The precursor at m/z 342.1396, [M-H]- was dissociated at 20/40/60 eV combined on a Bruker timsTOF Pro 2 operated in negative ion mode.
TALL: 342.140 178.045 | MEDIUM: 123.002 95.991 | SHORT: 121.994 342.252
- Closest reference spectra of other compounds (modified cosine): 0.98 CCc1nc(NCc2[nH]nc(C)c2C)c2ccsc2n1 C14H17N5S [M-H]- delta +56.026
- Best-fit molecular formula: C17H21N5OS
- Which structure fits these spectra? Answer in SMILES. CCc1nc(NCC2CCOC2c2ccnn2C)c2ccsc2n1
- So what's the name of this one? 2-ethyl-N-{[(2R,3S)-2-(1-methyl-1H-pyrazol-5-yl)oxolan-3-yl]methyl}thieno[2,3-d]pyrimidin-4-amine
